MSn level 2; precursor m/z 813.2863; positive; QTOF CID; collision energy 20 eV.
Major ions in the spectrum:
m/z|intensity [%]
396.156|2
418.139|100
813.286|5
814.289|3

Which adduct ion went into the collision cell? [2M+Na]+. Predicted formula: C21H21N3O5. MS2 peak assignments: 418.139 C21H21N3NaO5+.
